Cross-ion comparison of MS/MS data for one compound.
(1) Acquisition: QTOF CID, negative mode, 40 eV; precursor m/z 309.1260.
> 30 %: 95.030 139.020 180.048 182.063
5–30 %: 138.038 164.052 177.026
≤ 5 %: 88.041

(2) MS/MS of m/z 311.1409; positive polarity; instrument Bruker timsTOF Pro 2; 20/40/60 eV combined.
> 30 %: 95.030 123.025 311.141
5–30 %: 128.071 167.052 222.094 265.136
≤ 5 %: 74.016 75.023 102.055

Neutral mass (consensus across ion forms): 310.1333 from 309.1260 as [M-H]-, 310.1336 from 311.1409 as [M+H]+
Question: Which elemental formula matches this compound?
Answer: C15H19FN2O4
Question: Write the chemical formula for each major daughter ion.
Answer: from the [M+H]+ precursor, 265.136 C14H18FN2O2+; 222.094 C12H13FNO2+; 128.071 C6H10NO2+; 123.025 C7H4FO+; 95.030 C6H4F+
Question: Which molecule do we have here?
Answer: 2-({[4-(4-fluorobenzoyl)morpholin-2-yl]methyl}(methyl)amino)acetic acid
Question: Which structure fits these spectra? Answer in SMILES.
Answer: CN(CC(=O)O)CC1CN(C(=O)c2ccc(F)cc2)CCO1
